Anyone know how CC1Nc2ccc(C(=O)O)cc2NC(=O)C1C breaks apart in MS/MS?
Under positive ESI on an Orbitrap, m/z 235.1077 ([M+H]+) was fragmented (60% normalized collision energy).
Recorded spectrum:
55.0541 114
57.0334 135
91.0541 350
92.0493 216
93.0572 999
94.0650 178
117.0573 115
118.0525 557
118.0649 253
119.0603 743
120.0443 122
133.0760 115
137.0471 502
151.0502 252
152.0580 191
179.0817 361
